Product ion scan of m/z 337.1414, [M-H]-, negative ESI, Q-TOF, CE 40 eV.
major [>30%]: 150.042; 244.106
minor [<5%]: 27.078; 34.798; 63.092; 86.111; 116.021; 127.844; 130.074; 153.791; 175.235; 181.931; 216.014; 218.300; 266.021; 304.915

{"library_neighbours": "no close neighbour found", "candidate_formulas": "C14H22ClF3N4 (+0.5 ppm), C17H18N6O2 (-1.3 ppm), C16H22N2O6 (+2.6 ppm), C15H27ClO6 (-2.8 ppm), C17H20F6 (+5.2 ppm); 51 CHNOPSFCl formulas within 10 ppm", "formula": "C17H18N6O2", "smiles": "O=C(Nc1ccccc1)C1CCN(c2nc(=O)c3cn[nH]c3[nH]2)CC1"}
